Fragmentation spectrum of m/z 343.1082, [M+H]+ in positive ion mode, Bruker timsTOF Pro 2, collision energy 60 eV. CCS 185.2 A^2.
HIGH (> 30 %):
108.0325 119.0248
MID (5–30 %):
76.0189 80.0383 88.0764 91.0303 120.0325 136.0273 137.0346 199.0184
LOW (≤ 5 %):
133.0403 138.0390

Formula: C13H18N4O5S
Smiles: CS(=O)(=O)c1ccc(NC(=O)NCC(=O)N2CCOCC2)cn1
Name: 3-(6-methanesulfonylpyridin-3-yl)-1-[2-(morpholin-4-yl)-2-oxoethyl]urea
